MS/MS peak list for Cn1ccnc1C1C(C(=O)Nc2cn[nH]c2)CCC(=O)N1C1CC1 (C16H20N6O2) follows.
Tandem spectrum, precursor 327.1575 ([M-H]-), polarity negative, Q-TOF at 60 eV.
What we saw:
81.0467 8 C4H5N2-
83.0493 10 C5H7O-
105.0328 11 C7H5O-
108.0202 100 C4H2N3O-
109.0766 11 C6H9N2-
117.0462 13 C7H5N2-
118.0411 19 C6H4N3-
136.0510 54 C6H6N3O-
Ion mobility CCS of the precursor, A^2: 179.4
